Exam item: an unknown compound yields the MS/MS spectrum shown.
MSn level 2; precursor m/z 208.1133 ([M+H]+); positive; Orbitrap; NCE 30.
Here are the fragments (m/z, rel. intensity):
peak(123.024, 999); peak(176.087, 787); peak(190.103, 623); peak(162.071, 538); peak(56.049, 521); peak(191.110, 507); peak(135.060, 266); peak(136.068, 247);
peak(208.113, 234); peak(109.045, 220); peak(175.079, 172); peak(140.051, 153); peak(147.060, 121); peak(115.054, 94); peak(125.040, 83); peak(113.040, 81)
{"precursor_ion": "C12H15FNO+", "formula": "C12H14FNO", "rdbe": "6", "groups": "benzene ring; aryl fluoride", "smiles": "c1(C=C(C)C(CC)=NO)ccc(F)cc1"}
